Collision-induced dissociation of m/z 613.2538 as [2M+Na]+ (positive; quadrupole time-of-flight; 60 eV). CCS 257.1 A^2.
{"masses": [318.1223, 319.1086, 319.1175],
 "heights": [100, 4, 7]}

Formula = C17H17N3O2
